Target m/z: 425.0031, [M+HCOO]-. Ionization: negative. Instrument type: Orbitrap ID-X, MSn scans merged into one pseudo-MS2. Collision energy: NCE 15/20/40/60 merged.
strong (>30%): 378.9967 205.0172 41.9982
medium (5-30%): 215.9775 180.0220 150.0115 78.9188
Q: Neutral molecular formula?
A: C15H14BrClN4O
Q: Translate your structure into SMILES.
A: c1c(Cl)ccc2[nH]c(CNC(=O)c3nn(C)c(C)c3Br)cc12
